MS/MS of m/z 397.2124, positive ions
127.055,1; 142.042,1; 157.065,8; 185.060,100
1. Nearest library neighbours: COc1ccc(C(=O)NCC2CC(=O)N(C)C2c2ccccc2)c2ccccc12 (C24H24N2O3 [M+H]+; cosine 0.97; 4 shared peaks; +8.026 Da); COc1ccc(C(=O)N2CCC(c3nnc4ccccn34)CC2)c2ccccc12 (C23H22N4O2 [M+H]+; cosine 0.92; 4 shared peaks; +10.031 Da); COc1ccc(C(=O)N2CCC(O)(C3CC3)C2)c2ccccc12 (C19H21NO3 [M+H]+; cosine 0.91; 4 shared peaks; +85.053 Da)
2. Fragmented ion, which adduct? [M+H]+
3. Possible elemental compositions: C23H28N2O4 (+0.5 ppm), C16H34ClN4O3P (-1.5 ppm), C17H33ClN2O6 (+6.1 ppm), C10H28ClF3N10O (-9.3 ppm); 78 CHNOPSFCl formulas within 10 ppm
4. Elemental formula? C23H28N2O4
5. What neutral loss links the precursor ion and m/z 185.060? C11H20N2O2
6. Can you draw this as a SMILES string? COc1ccc(C(=O)N2CCCC(C(=O)N3CCOC(C)C3)C2)c2ccccc12
7. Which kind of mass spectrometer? Bruker timsTOF Pro 2
8. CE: 40 eV
9. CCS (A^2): 198.9
